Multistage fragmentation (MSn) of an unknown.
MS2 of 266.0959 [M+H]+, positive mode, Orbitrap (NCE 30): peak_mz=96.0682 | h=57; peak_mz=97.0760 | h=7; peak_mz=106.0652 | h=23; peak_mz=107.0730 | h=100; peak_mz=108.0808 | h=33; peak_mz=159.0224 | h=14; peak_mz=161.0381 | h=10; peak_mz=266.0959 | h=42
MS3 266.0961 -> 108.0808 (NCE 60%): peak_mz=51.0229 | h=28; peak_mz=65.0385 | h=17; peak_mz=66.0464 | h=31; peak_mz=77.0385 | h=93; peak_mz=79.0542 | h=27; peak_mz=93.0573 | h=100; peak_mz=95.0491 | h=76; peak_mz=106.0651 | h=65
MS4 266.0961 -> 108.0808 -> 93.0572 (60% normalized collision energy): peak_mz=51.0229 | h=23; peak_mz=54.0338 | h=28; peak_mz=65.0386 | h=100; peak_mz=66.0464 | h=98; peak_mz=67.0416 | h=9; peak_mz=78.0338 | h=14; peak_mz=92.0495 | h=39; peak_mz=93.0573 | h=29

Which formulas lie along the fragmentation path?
C12H16N3O2S+ -(C5H6N2O2S)-> C7H10N+ -(CH3)-> C6H7N+
Formula	C12H15N3O2S
Smiles	Cc1n[nH]c(C)c1S(=O)(=O)N(C)c1ccccc1
